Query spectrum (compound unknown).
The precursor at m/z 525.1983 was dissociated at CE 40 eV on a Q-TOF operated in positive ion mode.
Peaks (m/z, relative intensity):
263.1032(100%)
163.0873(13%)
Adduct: [2M+H]+
Neutral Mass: 262.0954
Precursor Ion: C26H29N4O8+
Formula: C13H14N2O4
Rdbe: 8
Groups: carboxylic acid, amide, lactam, benzene ring
Smiles: c1cc(N2CC(C(=O)O)CC2=O)ccc1NC(C)=O
